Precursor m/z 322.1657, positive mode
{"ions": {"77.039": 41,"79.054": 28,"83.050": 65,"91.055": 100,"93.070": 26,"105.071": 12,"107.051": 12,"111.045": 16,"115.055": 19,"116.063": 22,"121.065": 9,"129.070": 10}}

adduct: [M+H]+
neutral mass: 321.1576
formula: C17H23NO5
smiles: CCc1ccc(C2CCCN2C(=O)C2=CC(O)C(O)C(O)C2)o1
instrument: Bruker timsTOF Pro 2
collision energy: 60 eV
ccs: 174.1
